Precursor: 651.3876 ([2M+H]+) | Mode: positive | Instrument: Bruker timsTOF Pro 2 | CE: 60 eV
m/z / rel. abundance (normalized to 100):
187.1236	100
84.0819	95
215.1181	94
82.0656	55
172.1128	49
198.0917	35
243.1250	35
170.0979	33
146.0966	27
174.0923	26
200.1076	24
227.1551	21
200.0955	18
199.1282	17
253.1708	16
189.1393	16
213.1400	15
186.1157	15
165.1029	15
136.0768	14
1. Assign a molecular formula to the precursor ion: C36H47N10O2+
2. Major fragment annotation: 243.1250 C13H15N4O+, 84.0819 C5H10N+, 82.0656 C5H8N+
3. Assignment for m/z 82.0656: C5H8N+
4. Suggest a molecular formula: C18H23N5O
5. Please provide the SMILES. Cc1ccc2c(c1)N(C(=O)c1nnn(C3CCNCC3)c1C)CC2
